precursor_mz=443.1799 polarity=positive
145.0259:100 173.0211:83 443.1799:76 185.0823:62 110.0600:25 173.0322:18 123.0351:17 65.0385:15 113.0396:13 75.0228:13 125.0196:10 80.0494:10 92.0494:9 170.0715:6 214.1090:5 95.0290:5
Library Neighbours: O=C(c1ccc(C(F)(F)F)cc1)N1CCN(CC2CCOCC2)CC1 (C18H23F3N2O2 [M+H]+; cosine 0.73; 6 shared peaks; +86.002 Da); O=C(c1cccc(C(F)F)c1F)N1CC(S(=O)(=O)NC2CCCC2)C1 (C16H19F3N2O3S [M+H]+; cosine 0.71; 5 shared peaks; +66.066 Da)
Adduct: [M+H]+
Formula: C22H21F3N6O
Fragments: 185.0823 C10H9N4+, 173.0211 C8H4F3O+, 145.0259 C7H4F3+, 125.0196 C7H3F2+, 75.0228 C6H3+
Smiles: Cc1cccc(Nc2ccc(N3CCN(C(=O)c4cccc(C(F)(F)F)c4)CC3)nn2)n1
Instrument: Orbitrap ID-X, MSn scans merged into one pseudo-MS2
Collision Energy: stepped or merged NCE 20/40/60
